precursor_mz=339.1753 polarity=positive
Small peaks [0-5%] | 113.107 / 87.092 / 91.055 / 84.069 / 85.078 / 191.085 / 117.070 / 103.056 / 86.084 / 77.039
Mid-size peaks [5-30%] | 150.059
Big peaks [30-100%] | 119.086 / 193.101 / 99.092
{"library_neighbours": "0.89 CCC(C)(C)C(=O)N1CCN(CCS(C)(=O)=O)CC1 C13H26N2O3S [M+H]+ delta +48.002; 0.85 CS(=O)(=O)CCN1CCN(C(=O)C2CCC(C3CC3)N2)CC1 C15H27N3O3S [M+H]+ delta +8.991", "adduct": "[M+H]+", "formula": "C17H26N2O3S", "diagnostic_ions": "91.055 = benzyl/tropylium", "smiles": "Cc1ccc(C)c(CC(=O)N2CCN(CCS(C)(=O)=O)CC2)c1", "instrument": "Bruker timsTOF Pro 2", "collision_energy": "40 eV", "ccs": "181.4"}
